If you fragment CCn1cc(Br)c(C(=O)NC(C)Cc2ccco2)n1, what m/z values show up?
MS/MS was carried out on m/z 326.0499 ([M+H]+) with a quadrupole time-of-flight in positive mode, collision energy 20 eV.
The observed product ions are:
81.0707 : 5.3 <C6H9+>,
109.0653 : 39.9 <C7H9O+>,
200.9666 : 100.0 <C6H6BrN2O+>,
217.9931 : 78.7 <C6H9BrN3O+>,
244.0090 : 22.7 <C8H11BrN3O+>
